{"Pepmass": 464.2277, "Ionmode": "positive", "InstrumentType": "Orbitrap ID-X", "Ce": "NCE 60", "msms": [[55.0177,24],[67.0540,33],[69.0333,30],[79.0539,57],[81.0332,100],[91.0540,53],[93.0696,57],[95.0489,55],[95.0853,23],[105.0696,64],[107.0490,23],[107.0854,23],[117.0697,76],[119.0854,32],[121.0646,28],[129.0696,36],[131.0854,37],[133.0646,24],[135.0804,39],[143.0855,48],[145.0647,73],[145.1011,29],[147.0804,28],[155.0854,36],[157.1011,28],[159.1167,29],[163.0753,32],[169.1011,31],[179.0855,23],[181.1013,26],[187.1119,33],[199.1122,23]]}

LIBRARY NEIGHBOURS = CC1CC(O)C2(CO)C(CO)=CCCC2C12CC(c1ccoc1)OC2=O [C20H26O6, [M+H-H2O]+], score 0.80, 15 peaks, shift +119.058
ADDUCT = [M+NH4]+
NEUTRAL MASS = 446.1941
FORMULA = C24H30O8
PRECURSOR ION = C24H34NO8+
FRAGMENTS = 145.0647 C10H9O+, 117.0697 C9H9+, 81.0332 C5H5O+
RDBE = 10
CLASS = Carboxylic acids and derivatives / Dicarboxylic acids and derivatives
NP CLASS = Terpenoids; Diterpenoids
SMILES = O=C(C)OC1OC(c2ccoc2)CC12C(C)CC(=O)C1(COC(C)=O)C2CCCC12CO2
NAME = Gnaphalidin
